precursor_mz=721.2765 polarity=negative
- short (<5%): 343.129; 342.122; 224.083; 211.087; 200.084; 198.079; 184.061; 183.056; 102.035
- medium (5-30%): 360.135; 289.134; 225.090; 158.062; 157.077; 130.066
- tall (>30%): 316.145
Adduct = [2M-H]-
Neutral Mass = 361.1426
Formula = C21H19N3O3
Smiles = O=C(O)C1Cc2ccccc2CN1C(=O)c1cnn(Cc2ccccc2)c1
Instrument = Bruker timsTOF Pro 2
Collision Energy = 60 eV
Ccs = 271.1
